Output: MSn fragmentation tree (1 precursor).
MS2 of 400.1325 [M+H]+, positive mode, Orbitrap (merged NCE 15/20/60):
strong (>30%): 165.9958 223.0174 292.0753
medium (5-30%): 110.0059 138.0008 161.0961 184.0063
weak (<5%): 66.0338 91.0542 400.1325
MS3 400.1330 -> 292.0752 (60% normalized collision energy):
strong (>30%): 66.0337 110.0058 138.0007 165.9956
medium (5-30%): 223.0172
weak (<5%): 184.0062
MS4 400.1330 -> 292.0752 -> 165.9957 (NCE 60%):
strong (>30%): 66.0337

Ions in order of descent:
C20H22N3O4S+ -(C7H8O)-> C13H14N3O3S+ -(C6H10N2O)-> C7H4NO2S+
Neutral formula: C20H21N3O4S
SMILES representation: COc1ccc(C2CCCN2C(=O)c2cc3c(=O)n(C)c(=O)n(C)c3s2)cc1
